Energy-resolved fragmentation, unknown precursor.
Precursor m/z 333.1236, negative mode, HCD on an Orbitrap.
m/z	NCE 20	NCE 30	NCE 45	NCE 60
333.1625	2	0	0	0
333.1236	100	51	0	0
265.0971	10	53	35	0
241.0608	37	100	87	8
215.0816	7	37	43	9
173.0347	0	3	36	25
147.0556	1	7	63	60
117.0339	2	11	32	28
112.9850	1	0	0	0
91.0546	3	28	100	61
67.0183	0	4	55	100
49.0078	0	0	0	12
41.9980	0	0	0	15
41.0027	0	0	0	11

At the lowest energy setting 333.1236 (C20H17N2O3-) is the base peak; at the highest, 67.0183 (C4H3O-) is.
- Which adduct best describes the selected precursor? [M-H]-
- Assigned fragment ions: 265.0971 C16H13N2O2-, 241.0608 C13H9N2O3-, 215.0816 C12H11N2O2-, 173.0347 C9H5N2O2-, 147.0556 C8H7N2O-, 117.0339 C8H5O-, 91.0546 C7H7-, 67.0183 C4H3O-
- Which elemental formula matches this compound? C20H18N2O3
- Structure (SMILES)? Cc1ccc(NC(=O)c2ccco2)cc1NC(=O)Cc1ccccc1
